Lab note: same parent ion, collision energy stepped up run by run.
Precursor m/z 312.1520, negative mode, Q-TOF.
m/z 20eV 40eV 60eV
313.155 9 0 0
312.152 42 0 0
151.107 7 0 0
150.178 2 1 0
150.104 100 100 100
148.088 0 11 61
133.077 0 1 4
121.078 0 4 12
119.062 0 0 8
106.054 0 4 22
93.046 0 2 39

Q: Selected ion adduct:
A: [M-H]-
Q: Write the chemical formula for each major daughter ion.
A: 150.104 C8H12N3-, 148.088 C8H10N3-
Q: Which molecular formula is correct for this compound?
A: C18H20FN3O
Q: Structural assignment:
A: O=C(C1CCc2cc(F)ccc21)N1CCC(c2ncc[nH]2)CC1
